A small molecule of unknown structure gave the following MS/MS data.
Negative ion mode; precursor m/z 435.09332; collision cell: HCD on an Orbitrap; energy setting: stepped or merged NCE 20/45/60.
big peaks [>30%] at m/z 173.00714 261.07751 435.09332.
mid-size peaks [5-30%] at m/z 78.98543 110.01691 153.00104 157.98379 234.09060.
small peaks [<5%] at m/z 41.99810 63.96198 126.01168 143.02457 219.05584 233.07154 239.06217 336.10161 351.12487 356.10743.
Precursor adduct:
[M-H]-
Mass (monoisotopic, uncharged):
436.1005
Ion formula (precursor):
C22H16FN4O3S-
MS2 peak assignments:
261.07751 C15H9N4O-, 153.00104 C7H5O2S-, 78.98543 CH3O2S-
How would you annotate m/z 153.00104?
C7H5O2S-
What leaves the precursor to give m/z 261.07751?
C7H7FO2S
Can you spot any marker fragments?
41.99810 = cyanate
Provide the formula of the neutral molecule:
C22H17FN4O3S
Ring/double-bond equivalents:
16
functional_groups:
amide; sulfone; benzene ring; aryl fluoride
Connectivity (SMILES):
c1(-c2ccc(NC(=O)c3cc(S(C)(=O)=O)ccc3F)cc2)nc(-c2ccccc2)n[nH]1
